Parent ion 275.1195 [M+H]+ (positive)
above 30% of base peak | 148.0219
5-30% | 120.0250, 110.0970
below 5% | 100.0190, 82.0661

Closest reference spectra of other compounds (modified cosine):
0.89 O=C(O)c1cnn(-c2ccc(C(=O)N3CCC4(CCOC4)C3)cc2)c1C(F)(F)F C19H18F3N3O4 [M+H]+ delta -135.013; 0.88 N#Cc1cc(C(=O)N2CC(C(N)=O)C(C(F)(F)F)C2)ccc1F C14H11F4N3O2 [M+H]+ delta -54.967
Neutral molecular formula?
C15H15FN2O2
Proposed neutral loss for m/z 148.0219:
C7H13NO
Proposed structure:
N#Cc1cc(C(=O)N2CCCC3OCCC32)ccc1F
Which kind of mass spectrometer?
Bruker timsTOF Pro 2
Energy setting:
40 eV
Collision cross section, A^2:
165.0
